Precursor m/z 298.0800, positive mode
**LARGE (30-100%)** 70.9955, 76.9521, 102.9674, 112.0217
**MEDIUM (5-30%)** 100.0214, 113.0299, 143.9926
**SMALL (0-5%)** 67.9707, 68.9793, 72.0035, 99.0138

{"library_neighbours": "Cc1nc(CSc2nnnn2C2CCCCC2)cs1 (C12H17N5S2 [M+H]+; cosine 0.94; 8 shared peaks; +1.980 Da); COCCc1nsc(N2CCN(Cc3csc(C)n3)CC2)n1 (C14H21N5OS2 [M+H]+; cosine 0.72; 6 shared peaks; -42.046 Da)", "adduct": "[M+H]+", "formula": "C11H15N5OS2", "smiles": "n1nnc(SCc2csc(C)n2)n1C1CCOCC1", "instrument": "Bruker timsTOF Pro 2", "collision_energy": "60 eV", "ccs": "168.6"}
